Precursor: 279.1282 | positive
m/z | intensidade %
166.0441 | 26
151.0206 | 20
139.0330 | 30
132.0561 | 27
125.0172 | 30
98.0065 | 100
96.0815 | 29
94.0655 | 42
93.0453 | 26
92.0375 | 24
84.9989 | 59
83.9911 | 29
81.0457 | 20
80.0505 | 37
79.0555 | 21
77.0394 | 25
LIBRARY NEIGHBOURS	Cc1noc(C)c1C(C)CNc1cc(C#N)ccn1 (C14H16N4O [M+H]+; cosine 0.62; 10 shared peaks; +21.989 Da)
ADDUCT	[M+H]+
CANDIDATE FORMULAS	C14H24Cl2O (+1.8 ppm), C13H18N4OS (+2.8 ppm), C12H20ClFN2O2 (+4.3 ppm), C15H19ClN2O (+8.4 ppm); 21 CHNOPSFCl formulas within 10 ppm
FORMULA	C13H18N4OS
PRECURSOR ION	C13H19N4OS+
FRAGMENTS	166.0441 C7H8N3S+, 139.0330 C6H7N2S+, 125.0172 C5H5N2S+, 98.0065 C4H4NS+, 96.0815 C6H10N+, 94.0655 C6H8N+, 80.0505 C5H6N+, 77.0394 C6H5+
SMILES	C(CN1CC2CCC(C1)O2)Nc1snc(C)c1C#N
INSTRUMENT	Bruker timsTOF Pro 2
COLLISION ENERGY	60 eV
CCS	162.4
